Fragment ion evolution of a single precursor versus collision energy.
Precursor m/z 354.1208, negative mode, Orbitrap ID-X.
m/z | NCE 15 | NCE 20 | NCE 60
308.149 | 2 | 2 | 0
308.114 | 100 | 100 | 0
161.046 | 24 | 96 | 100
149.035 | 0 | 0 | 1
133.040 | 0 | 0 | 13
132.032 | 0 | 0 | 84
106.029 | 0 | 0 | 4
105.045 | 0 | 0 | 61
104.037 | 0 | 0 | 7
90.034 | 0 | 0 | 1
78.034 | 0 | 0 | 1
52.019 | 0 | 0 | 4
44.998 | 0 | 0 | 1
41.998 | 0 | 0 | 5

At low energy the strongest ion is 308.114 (C16H14N5O2-), but at high energy 161.046 (C7H5N4O-) outgrows it.
adduct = [M+HCOO]-
formula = C16H15N5O2
smiles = O=C(NCCc1ccccc1)Nc1ccc2[nH]nnc(=O)c2c1
